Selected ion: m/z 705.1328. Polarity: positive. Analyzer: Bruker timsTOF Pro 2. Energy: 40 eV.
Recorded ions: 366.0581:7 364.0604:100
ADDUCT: [2M+Na]+
FORMULA: C13H15F4NO3S
PRECURSOR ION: C26H30F8N2NaO6S2+
